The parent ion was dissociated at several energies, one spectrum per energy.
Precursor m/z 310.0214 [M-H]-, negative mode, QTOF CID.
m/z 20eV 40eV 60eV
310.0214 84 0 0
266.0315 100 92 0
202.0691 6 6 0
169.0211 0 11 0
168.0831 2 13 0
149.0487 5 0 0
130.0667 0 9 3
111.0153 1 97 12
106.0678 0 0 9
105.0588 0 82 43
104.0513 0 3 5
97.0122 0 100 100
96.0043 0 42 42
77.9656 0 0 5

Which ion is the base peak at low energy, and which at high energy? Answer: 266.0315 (C12H12NO2S2-) and 97.0122 (C5H5S-), respectively.
Q: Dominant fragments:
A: 266.0315 C12H12NO2S2-; 169.0211 C7H7NO2S-; 105.0588 C7H7N-; 97.0122 C5H5S-; 96.0043 C5H4S-
Q: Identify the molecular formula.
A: C13H13NO4S2
Q: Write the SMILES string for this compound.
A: Cc1ccc(NS(=O)(=O)c2ccc(C)s2)c(C(=O)O)c1
